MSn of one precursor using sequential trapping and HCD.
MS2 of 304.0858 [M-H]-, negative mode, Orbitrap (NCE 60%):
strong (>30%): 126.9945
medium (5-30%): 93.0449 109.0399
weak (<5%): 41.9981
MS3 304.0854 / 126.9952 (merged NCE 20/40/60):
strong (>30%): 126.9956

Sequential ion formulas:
C15H15ClN3O2-, minus C9H11N3O gives C6H4ClO-
FORMULA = C15H16ClN3O2
SMILES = Cc1cc(CNC(=O)C(C)Oc2cccc(Cl)c2)ncn1
NAME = 2-(3-chlorophenoxy)-N-[(6-methylpyrimidin-4-yl)methyl]propanamide
